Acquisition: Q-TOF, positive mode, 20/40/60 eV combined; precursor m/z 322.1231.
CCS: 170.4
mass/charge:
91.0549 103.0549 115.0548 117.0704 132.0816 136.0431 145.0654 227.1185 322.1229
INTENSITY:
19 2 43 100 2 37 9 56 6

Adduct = [M+H]+
Formula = C15H19N3O3S
Groups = sulfonamide; benzene ring
Smiles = CC(C)(NS(C)(=O)=O)c1noc(C2(c3ccccc3)CC2)n1
